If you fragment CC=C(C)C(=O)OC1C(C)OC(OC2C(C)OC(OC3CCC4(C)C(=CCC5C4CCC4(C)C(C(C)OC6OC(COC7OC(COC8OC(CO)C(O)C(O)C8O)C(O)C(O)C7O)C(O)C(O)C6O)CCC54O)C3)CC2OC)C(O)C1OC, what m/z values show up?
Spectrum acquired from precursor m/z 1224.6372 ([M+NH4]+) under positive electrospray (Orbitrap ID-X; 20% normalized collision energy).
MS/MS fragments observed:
Big peaks (above 30% of base peak): 179.0553 [C6H11O6+] 243.1229 [C12H19O5+] 299.2378 325.1135 [C12H21O10+] 355.1754 [C18H27O7+]. Mid-size peaks (5-30%): 85.0282 [C4H5O2+] 97.0647 [C6H9O+] 145.0494 [C6H9O4+] 163.0601 [C6H11O5+] 281.2259 479.2989 [C27H43O7+].
